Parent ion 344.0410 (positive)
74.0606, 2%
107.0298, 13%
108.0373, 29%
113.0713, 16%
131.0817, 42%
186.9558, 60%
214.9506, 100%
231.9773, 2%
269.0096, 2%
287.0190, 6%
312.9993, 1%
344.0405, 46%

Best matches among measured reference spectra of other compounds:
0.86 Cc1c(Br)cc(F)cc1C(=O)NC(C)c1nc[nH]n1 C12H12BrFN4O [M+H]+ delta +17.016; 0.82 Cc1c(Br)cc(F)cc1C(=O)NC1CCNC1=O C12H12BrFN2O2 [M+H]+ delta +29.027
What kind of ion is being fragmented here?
[M+H]+
Molecular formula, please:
C13H15BrFN3O2
Groups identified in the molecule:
amide, urea, benzene ring, aryl fluoride, aryl bromide
Candidate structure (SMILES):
CNC(=O)NC1CN(C(=O)c2cc(F)cc(Br)c2C)C1
Instrument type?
Bruker timsTOF Pro 2
Energy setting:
stepped 20/40/60 eV
Collision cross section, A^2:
168.4
